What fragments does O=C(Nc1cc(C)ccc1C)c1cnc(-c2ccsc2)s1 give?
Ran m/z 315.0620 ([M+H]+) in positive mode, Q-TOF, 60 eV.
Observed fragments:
167.9943 100
165.9786 83
110.0064 49
126.9677 44
136.0219 39
124.0221 35
122.0067 27
123.0136 23
97.0110 13
138.9676 8
105.0706 5
135.0143 4
77.0393 4
80.0501 4
79.0550 3
82.9950 3
